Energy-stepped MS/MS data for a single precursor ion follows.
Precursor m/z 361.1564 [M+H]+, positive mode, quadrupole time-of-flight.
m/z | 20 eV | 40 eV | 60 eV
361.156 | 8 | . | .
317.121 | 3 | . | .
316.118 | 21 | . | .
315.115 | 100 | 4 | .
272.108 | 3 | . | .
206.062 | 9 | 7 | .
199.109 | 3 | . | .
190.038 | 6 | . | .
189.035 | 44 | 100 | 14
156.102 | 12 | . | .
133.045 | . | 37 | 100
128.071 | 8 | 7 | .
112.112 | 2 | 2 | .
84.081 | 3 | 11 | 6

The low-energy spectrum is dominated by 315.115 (C17H16FN2O3+), the high-energy spectrum by 133.045 (C9H6F+).
Fragments	315.115 C17H16FN2O3+; 189.035 C11H6FO2+; 156.102 C8H14NO2+; 133.045 C9H6F+; 84.081 C5H10N+
Formula	C19H21FN2O4
Smiles	CCOC(=O)N1CCC(NC(=O)c2ccc(-c3ccc(F)cc3)o2)CC1
